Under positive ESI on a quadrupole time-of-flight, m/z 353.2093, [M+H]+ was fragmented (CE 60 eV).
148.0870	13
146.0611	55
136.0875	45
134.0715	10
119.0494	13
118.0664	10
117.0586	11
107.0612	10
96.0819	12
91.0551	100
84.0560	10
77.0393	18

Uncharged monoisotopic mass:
352.2012
Elemental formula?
C19H24N6O
Which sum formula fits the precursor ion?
C19H25N6O+
Q: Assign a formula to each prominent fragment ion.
148.0870 C8H10N3+; 146.0611 C9H8NO+; 136.0875 C7H10N3+; 119.0494 C8H7O+; 117.0586 C8H7N+; 96.0819 C6H10N+; 91.0551 C7H7+; 77.0393 C6H5+
Connectivity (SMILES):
COc1ccc(CN2CC3(CN(C)CC3c3nnc(C)[nH]3)C2)cc1C#N
